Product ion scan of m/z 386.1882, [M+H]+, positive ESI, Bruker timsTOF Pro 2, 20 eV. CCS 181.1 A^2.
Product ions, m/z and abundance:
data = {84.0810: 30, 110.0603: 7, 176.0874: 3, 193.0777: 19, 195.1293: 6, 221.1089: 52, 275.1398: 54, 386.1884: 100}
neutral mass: 385.1802
precursor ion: C21H25FN3O3+
fragments: 275.1398 C15H19N2O3+, 221.1089 C12H14FN2O+, 193.0777 C10H10FN2O+, 110.0603 C6H8NO+, 84.0810 C5H10N+
diagnostic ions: 84.0810 = tetrahydropyridinium (piperidine type)
formula: C21H24FN3O3
rdbe: 11
groups: aniline nitrogen; urea; benzene ring; piperidine; aryl fluoride
smiles: O=C(NCC1COc2ccccc2O1)N1CCC(Nc2ccc(F)cc2)CC1
